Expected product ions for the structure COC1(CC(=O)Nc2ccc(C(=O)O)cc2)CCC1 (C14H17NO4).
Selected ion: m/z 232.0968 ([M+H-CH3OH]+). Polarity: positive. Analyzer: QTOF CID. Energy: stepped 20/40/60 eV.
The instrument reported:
Strong: 108.0454, 136.0403, 164.0353, 232.0976. Medium: 65.0392, 81.0338, 121.0292, 190.0871.
Ion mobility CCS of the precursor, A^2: 154.3
